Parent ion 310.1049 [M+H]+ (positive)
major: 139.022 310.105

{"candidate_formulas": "C14H19N3OS2 (+2.2 ppm), C11H12FN7O3 (-3.0 ppm), C10H20Cl2F3N3 (-3.3 ppm), C13H15F4NO3 (-3.8 ppm), C6H15F4N7OS (-6.0 ppm); 49 CHNOPSFCl formulas within 10 ppm", "formula": "C14H19N3OS2", "smiles": "Cc1scc(C(=O)NCc2nnc(C(C)(C)C)s2)c1C", "name": "N-[(5-tert-butyl-1,3,4-thiadiazol-2-yl)methyl]-4,5-dimethylthiophene-3-carboxamide", "instrument": "Bruker timsTOF Pro 2", "collision_energy": "20 eV", "ccs": "178.2"}
